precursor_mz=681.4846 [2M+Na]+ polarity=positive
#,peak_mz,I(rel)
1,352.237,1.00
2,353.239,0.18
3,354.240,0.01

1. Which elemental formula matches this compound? C20H31N3O
2. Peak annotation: 352.237 C20H31N3NaO+
3. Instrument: Bruker timsTOF Pro 2
4. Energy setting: 40 eV
5. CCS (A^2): 267.8
